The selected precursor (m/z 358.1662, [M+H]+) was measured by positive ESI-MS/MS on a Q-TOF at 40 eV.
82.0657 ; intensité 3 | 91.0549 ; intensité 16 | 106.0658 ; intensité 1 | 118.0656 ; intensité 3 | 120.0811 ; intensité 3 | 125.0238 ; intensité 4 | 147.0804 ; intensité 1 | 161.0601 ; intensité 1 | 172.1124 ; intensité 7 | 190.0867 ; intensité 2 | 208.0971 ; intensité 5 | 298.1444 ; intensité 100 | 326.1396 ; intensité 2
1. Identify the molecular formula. C20H23NO5
2. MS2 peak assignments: 298.1444 C18H20NO3+; 208.0971 C11H14NO3+; 172.1124 C12H14N+; 125.0238 C6H5O3+; 91.0549 C7H7+
3. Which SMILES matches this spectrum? COC(C(=O)N1CCC(Cc2occc2C(=O)O)CC1)c1ccccc1
